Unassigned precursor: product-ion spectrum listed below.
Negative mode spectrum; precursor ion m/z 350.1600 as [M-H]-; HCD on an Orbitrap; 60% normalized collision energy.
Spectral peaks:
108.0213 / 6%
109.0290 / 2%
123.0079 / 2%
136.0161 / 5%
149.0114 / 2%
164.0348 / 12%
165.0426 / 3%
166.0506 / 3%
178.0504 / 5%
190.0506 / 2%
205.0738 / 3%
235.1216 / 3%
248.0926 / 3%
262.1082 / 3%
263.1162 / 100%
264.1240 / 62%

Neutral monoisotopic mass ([M-H]-): 350.1600 + 1.0073 = 351.1673 Da
Even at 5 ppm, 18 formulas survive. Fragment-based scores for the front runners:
C9H24F3N7O2S +2.4 ppm, 96%
C18H25NO6 -2.6 ppm, 100%
C14H26F5NOS +5.0 ppm, 93%
The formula C18H25NO6 best accounts for the observed fragments, at -2.6 ppm and RDBE 7.
Assign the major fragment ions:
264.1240 C14H18NO4-, loss of C4H6O2
263.1162 C14H17NO4-, loss of C4H7O2
178.0504 C9H8NO3-, loss of C9H16O3
136.0161 C7H4O3-, loss of C11H20NO3
108.0213 C6H4O2-, loss of C12H20NO4
These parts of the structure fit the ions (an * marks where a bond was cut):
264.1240 *Oc1ccc(C(=O)N(C)CC2CCCCO2)cc1O*
263.1162 *Oc1ccc(C(=O)N(C)CC2CCCCO2)cc1O*
Assigned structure CCOc1cc(C(=O)N(C)CC2CCCCO2)ccc1OCC(=O)O; molecular formula C18H25NO6.
